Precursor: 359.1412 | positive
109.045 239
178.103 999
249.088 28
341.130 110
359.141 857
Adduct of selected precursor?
[M+H]+
How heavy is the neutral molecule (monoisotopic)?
358.1329
Formulas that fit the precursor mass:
C19H19FN2O4 (+2.9 ppm), C16H32Cl2S2 (+4.7 ppm), C14H25F2O6P (-4.9 ppm), C9H20ClF5N6O (+8.9 ppm), C16H21ClF2N4O (-9.1 ppm); 93 CHNOPSFCl formulas within 10 ppm
Predicted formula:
C19H19FN2O4
Precursor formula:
C19H20FN2O4+
Top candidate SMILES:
O=C(O)c1cc(NC(=O)C2CCCN2Cc2ccc(F)cc2)ccc1O
Which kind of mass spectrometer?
Bruker timsTOF Pro 2
CE:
20 eV
Collision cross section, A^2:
182.3
